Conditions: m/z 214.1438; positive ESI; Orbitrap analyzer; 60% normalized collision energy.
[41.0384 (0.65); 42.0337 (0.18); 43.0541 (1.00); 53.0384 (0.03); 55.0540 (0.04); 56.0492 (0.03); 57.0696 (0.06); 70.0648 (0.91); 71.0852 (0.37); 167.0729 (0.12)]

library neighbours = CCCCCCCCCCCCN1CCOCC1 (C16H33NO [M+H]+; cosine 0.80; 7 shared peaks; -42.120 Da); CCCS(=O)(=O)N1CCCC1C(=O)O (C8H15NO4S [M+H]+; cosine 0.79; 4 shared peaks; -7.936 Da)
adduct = [M+H]+
formula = C11H19NO3
fragments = 71.0852 C5H11+; 70.0648 C4H8N+; 43.0541 C3H7+; 42.0337 C2H4N+; 41.0384 C3H5+
name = 1-(2,3-dimethylbutanamido)cyclobutane-1-carboxylic acid
smiles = CC(C)C(C)C(=O)NC1(C(=O)O)CCC1
